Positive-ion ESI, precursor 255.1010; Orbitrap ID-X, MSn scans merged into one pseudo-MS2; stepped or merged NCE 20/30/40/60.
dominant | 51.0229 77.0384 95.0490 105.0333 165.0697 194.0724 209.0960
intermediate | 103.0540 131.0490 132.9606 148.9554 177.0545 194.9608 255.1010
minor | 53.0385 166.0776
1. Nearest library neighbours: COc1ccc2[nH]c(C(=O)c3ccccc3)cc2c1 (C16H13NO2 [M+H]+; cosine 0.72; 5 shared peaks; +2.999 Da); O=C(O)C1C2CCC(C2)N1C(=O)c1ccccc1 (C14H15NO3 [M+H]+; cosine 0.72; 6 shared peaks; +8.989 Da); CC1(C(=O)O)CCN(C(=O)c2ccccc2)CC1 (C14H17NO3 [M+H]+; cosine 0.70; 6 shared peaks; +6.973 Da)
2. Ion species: [M+H]+
3. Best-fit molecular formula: C16H14O3
4. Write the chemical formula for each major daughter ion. 209.0960 C15H13O+, 194.0724 C14H10O+, 177.0545 C10H9O3+, 165.0697 C13H9+, 131.0490 C9H7O+, 105.0333 C7H5O+, 103.0540 C8H7+, 77.0384 C6H5+
5. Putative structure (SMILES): CC(C(=O)O)c1cccc(C(=O)c2ccccc2)c1
